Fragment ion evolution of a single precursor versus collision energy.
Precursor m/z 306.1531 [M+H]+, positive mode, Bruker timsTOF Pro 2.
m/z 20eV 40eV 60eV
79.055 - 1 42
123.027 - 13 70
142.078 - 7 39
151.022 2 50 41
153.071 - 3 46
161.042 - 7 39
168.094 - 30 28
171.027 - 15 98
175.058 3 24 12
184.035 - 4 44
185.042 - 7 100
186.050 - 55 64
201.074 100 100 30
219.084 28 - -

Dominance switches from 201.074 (C13H13S+) to 185.042 (C12H9S+) across the collision energy range.
FRAGMENTS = 219.084 C13H15OS+, 201.074 C13H13S+, 186.050 C12H10S+, 185.042 C12H9S+, 184.035 C12H8S+, 175.058 C11H11S+, 171.027 C11H7S+, 161.042 C10H9S+
FORMULA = C17H23NO2S
SMILES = Cc1ccc(SC2CCCC2)c(C(=O)N2CCC(O)C2)c1
NAME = (3R)-1-[2-(cyclopentylsulfanyl)-5-methylbenzoyl]pyrrolidin-3-ol
